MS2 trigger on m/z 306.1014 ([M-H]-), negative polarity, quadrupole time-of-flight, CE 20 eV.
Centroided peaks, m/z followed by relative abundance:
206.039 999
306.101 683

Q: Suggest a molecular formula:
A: C15H18ClN3O2
Q: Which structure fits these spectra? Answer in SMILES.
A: CN1C(=O)CC(NC(=O)N2CCC2)C1c1ccc(Cl)cc1
Q: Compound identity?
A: N-[2-(4-chlorophenyl)-1-methyl-5-oxopyrrolidin-3-yl]azetidine-1-carboxamide
